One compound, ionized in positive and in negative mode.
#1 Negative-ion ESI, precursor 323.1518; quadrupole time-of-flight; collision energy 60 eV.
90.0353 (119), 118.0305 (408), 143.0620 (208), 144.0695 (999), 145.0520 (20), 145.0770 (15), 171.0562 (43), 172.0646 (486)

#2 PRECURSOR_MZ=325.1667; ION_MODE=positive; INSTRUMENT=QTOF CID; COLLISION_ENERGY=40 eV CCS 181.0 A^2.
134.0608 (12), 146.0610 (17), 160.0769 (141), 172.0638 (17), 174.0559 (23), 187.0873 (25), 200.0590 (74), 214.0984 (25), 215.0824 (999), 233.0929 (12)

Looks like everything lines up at 324.1591 from 323.1518 as [M-H]-; 324.1594 from 325.1667 as [M+H]+ neutral.
Q: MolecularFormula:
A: C18H20N4O2
Q: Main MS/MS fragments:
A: from the [M+H]+ precursor, 215.0824 C12H11N2O2+; 200.0590 C11H8N2O2+
Q: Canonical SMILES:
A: C1CC(C#N)CC1NC(=O)c1nc(-c2cccc(OC)c2)[nH]c1C
Q: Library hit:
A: N-(3-cyanocyclopentyl)-2-(3-methoxyphenyl)-5-methyl-1H-imidazole-4-carboxamide
